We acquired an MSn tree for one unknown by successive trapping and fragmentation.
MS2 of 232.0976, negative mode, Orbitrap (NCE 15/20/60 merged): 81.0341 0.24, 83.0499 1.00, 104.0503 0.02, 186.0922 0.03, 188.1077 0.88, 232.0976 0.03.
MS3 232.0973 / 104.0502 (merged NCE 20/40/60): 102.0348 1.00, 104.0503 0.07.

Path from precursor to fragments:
C13H14NO3-, minus C6H8O3 gives C7H6N-
{"adduct": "[M-H]-", "formula": "C13H15NO3", "smiles": "N1(C(C(=O)O)c2ccccc2)CCCCC1=O", "name": "2-(2-oxopiperidin-1-yl)-2-phenylacetic acid"}
